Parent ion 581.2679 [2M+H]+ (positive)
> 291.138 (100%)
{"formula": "C12H22N2O4S", "rdbe": "3", "instrument": "Bruker timsTOF Pro 2", "collision_energy": "20 eV", "ccs": "225.9"}
